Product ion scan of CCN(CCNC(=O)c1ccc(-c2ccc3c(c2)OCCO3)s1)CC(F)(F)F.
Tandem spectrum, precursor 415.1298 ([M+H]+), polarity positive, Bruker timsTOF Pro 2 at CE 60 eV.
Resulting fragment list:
173.0603 100
189.0012 11
217.0321 28
232.0435 8
245.0270 67
288.0701 5
CCS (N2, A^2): 197.7
